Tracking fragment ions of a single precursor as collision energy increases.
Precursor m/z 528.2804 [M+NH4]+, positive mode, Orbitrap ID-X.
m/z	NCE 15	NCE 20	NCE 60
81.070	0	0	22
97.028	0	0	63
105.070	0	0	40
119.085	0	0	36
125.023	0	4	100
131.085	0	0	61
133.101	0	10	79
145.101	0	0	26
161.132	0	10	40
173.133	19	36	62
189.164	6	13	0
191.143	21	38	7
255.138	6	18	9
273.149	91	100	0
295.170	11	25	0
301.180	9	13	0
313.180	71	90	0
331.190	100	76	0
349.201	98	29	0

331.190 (C20H27O4+) rules the low-energy spectrum, and 125.023 (C6H5O3+) rules the high-energy one.
FRAGMENTS: 349.201 C20H29O5+, 331.190 C20H27O4+, 313.180 C20H25O3+, 301.180 C19H25O3+, 295.170 C20H23O2+, 273.149 C17H21O3+, 255.138 C17H19O2+, 191.143 C13H19O+
FORMULA: C26H38O10
SMILES: C=C1CCC2C(C)(CO)C(OC3OC(CO)C(O)C(O)C3O)CCC2(C)C1C(=O)CC1=CCOC1=O
